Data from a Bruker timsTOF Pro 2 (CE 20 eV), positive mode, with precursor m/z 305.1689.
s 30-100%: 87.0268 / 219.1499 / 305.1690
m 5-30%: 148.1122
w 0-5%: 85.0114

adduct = [M+H]+
formula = C17H24N2OS
precursor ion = C17H25N2OS+
fragments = 219.1499 C13H19N2O+; 148.1122 C10H14N+; 87.0268 C4H7S+
smiles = C1CC(NC2CCSC2)C(=O)N1c1c(C)cc(C)cc1C
